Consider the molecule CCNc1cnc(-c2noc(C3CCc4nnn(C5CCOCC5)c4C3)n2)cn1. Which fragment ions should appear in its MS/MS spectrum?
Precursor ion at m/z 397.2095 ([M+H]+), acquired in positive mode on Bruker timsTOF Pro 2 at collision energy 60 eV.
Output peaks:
(67.030,18)
(67.055,17)
(77.039,22)
(93.058,11)
(94.066,32)
(95.061,100)
(107.061,12)
(109.051,12)
(110.072,6)
(122.072,48)
(134.072,12)
(135.055,8)
(136.063,7)
(137.083,12)
(150.067,14)
(164.094,80)
Collision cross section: 200.3
